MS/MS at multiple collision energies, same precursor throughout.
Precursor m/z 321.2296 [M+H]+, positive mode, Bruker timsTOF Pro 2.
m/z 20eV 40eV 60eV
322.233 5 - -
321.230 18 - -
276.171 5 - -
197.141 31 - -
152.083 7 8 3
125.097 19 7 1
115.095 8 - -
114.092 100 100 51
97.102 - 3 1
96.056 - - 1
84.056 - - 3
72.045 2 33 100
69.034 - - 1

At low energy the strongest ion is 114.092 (C6H12NO+), but at high energy 72.045 (C3H6NO+) outgrows it.
1. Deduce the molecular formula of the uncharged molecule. C17H28N4O2
2. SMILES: CN(C)C(=O)CCCn1ccc(NC(=O)C2C(C)(C)C2(C)C)n1
